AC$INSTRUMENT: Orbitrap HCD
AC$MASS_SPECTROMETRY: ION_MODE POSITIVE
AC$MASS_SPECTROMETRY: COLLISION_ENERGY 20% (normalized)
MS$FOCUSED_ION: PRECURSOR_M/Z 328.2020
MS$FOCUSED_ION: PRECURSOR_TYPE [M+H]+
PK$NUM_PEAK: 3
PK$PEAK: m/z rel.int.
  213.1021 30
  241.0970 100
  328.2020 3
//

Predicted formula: C19H25N3O2. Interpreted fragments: 241.0970 C14H13N2O2+, 213.1021 C13H13N2O+. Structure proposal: Cc1ccc(-c2ccc(=O)n(CC(=O)NCCC(C)C)n2)cc1C.
